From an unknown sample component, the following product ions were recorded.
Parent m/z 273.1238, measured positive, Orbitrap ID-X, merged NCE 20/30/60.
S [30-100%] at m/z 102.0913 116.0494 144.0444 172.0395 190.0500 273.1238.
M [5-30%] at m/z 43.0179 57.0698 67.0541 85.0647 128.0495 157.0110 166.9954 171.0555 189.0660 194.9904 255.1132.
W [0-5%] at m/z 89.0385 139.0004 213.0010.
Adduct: [M+H]+
Neutral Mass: 272.1161
Fragments: 172.0395 C10H6NO2+; 116.0494 C8H6N+; 102.0913 C5H12NO+
Formula: C15H16N2O3
Groups: amide, benzene ring, pyridine
Smiles: O=C(NCC1CCCO1)c1c[nH]c2ccccc2c1=O
